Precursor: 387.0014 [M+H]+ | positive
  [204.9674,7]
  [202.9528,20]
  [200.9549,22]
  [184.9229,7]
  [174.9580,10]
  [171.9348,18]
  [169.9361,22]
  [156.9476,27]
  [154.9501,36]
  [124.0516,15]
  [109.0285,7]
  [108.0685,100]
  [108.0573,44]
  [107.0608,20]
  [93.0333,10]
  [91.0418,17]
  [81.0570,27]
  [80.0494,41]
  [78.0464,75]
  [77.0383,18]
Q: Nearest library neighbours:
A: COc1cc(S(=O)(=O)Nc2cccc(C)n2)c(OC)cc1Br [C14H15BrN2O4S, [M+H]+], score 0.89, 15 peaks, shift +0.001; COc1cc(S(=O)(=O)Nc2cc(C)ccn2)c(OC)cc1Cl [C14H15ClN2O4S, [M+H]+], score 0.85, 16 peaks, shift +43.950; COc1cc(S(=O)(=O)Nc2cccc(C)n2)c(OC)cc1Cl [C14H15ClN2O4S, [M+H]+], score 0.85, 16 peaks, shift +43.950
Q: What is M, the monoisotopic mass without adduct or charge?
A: 385.9936
Q: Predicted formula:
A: C14H15BrN2O4S
Q: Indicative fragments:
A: 77.0383 = phenyl
Q: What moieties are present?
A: methoxy; sulfonamide; benzene ring; pyridine; aryl bromide
Q: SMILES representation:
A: COc1cc(S(=O)(=O)Nc2ncccc2C)c(OC)cc1Br
Q: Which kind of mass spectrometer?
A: Bruker timsTOF Pro 2
Q: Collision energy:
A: 60 eV
Q: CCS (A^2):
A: 177.1
